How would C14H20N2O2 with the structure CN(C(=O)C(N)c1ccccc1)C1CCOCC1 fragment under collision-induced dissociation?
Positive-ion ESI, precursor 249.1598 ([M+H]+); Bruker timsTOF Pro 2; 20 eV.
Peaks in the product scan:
m/z,Relative intensity
79.0548,2
83.0494,19
91.0542,3
106.0656,70
114.0921,34
116.1071,16
120.0818,3
150.0917,23
160.1126,4
204.1387,100
232.1337,9
249.1591,8
CCS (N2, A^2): 157.5
